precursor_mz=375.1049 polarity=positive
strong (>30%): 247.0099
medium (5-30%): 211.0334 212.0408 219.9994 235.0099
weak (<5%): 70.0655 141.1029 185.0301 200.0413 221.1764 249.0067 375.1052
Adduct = [M+H]+
Candidate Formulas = C18H19ClN4OS (+2.2 ppm), C20H20Cl2N2O (+6.3 ppm), C14H25F2O3PS2 (+6.8 ppm); 150 CHNOPSFCl formulas within 10 ppm
Formula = C18H19ClN4OS
Fragments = 247.0099 C12H8ClN2S+, 235.0099 C11H8ClN2S+, 212.0408 C12H8N2S+, 211.0334 C12H7N2S+, 141.1029 C7H13N2O+
Smiles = CNC(=O)C1CCCN1Cc1c(-c2ccc(Cl)cc2)nc2sccn12
Name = 1-{[6-(4-chlorophenyl)imidazo[2,1-b][1,3]thiazol-5-yl]methyl}-N-methylpyrrolidine-2-carboxamide
Instrument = Bruker timsTOF Pro 2
Collision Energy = stepped 20/40/60 eV
Ccs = 189.8
